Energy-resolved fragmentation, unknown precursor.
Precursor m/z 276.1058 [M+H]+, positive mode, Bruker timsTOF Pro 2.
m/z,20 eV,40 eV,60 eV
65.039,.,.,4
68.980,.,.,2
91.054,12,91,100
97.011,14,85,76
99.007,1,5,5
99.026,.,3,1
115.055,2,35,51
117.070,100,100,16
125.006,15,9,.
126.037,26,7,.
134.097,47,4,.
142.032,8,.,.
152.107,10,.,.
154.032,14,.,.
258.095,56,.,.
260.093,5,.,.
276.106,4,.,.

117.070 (C9H9+) is most intense at low collision energy but is overtaken by 91.054 (C7H7+) at high collision energy.
1. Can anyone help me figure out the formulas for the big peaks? 258.095 C15H16NOS+, 154.032 C7H8NOS+, 134.097 C9H12N+, 126.037 C6H8NS+, 125.006 C6H5OS+, 117.070 C9H9+, 115.055 C9H7+, 97.011 C5H5S+
2. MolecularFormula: C15H17NO2S
3. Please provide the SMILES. O=C(Cc1cccs1)NCC(O)Cc1ccccc1
